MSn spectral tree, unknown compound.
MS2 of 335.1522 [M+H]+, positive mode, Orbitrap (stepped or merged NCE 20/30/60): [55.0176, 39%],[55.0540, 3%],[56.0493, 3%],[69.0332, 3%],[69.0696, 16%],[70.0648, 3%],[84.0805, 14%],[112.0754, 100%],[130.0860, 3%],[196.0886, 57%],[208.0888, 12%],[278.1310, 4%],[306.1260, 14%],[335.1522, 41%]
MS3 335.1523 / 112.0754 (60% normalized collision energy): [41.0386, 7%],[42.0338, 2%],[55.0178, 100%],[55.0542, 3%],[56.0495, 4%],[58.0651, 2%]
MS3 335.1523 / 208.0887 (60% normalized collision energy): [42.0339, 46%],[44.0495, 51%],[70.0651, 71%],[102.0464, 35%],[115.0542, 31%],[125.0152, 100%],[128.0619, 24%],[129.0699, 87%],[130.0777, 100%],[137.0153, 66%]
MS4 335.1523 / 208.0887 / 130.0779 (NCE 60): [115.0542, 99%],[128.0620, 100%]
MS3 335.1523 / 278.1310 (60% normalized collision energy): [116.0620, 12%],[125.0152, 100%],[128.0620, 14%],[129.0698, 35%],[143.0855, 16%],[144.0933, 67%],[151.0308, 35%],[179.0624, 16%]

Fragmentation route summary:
C18H24ClN2O2+, minus C12H14ClNO gives C6H10NO+
C18H24ClN2O2+, minus C6H9NO2 gives C12H15ClN+, minus C2H5ClN gives C10H10+
C18H24ClN2O2+, minus C2H3NO gives C16H21ClNO+
- Molecular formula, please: C18H23ClN2O2
- Inferred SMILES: CC1(C(=O)N2CCC(c3cccc(Cl)c3)CC2)CCC(=O)NC1
